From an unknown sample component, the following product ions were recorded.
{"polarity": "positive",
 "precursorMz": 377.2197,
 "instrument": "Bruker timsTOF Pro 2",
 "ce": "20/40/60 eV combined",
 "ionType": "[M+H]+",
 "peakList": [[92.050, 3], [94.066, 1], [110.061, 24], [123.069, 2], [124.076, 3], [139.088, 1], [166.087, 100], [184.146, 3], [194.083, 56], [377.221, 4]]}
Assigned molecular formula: C19H28N4O4. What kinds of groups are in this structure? amide; alcohol; urea; pyridine; piperidine. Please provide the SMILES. c1cc(C)cc(=O)n1CC(C)(O)C(=O)N1CCC(N2CCCNC2=O)CC1.
